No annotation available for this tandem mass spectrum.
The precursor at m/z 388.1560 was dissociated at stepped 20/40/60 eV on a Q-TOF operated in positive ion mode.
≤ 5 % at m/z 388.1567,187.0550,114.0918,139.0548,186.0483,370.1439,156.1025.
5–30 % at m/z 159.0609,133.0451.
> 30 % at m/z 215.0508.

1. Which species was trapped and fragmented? [M+H]+
2. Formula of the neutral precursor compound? C21H22FNO5
3. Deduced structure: O=C(O)CCN(C(=O)c1ccc(Oc2cccc(F)c2)cc1)C1CCOCC1
